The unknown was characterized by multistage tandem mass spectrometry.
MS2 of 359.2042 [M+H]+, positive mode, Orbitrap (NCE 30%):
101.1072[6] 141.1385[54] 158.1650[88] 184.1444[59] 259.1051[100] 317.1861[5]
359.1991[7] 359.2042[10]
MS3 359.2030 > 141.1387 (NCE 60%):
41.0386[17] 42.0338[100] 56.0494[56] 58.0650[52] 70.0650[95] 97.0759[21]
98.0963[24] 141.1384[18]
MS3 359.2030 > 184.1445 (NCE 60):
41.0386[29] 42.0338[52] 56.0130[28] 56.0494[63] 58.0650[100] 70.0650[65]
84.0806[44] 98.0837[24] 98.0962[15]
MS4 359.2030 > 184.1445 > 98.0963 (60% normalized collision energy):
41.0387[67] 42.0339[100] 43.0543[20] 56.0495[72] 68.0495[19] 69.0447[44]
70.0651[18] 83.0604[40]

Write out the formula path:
C17H26F3N4O+ -(C9H9F3N2O)-> C8H17N2+
C17H26F3N4O+ -(C8H8F3N)-> C9H18N3O+ -(C3H6N2O)-> C6H12N+
FORMULA: C17H25F3N4O
SMILES: CC(CN1CCN(C)CC1)NC(=O)NCc1cccc(C(F)(F)F)c1
